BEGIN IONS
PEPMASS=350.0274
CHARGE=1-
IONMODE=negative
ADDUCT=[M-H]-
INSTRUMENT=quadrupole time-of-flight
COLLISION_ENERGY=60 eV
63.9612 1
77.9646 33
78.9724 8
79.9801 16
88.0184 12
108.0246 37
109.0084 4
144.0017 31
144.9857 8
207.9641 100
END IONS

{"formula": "C13H15ClFNO5S", "smiles": "S(=O)(=O)(NCC1(C(=O)O)CCOCC1)c1ccc(F)c(Cl)c1"}
